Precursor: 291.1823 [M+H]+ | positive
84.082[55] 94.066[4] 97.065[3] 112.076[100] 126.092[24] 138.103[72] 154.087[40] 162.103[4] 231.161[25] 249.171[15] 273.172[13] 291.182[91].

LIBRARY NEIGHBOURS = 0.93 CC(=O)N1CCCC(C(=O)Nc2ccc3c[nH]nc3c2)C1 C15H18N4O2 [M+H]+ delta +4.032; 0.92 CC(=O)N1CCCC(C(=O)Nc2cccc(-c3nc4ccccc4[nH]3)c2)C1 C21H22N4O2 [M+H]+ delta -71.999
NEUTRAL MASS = 290.1743
CANDIDATE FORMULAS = C8H22N10S (+0.2 ppm), C15H22N4O2 (+2.6 ppm), C14H26O6 (+7.2 ppm), C8H19FN10O (+7.9 ppm), C10H20F2N8 (-9.9 ppm); 12 CHNOPSFCl formulas within 10 ppm
FORMULA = C15H22N4O2
FRAGMENTS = 273.172 C15H21N4O+, 249.171 C13H21N4O+, 231.161 C13H19N4+, 154.087 C8H12NO2+, 138.103 C7H12N3+, 126.092 C7H12NO+, 112.076 C6H10NO+, 84.082 C5H10N+
DIAGNOSTIC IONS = 84.082 = tetrahydropyridinium (piperidine type)
GROUPS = amide; piperidine; pyrazole
SMILES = C1CCN(C(C)=O)CC1C(=O)Nc1cc(C2CC2)n(C)n1
INSTRUMENT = Bruker timsTOF Pro 2
COLLISION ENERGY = 20/40/60 eV combined
CCS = 170.3
